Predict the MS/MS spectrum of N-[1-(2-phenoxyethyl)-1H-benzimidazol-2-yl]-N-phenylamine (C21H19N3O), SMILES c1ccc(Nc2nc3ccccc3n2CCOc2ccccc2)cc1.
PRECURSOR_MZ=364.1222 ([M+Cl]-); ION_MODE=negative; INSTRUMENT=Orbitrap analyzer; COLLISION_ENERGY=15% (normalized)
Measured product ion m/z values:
93.0339:100[C6H5O-] 234.1026:33[C15H12N3-] 328.1445:83[C21H18N3O-] 364.1207:3
